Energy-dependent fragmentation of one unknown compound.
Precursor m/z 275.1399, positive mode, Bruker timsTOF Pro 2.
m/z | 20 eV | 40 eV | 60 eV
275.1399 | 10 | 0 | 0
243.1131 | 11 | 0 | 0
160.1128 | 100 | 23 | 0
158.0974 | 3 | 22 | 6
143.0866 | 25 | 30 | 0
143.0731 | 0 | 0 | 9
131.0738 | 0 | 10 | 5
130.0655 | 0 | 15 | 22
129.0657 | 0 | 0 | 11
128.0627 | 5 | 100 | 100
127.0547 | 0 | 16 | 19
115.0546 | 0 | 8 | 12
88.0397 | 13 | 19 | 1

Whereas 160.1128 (C11H14N+) is the most intense fragment under gentle conditions, 128.0627 (C10H8+) prevails under harsh ones.
State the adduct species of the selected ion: [M+H]+
Based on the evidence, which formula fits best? C15H18N2O3
In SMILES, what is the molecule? COC(=O)NCC(=O)N1Cc2ccccc2C2(CC2)C1
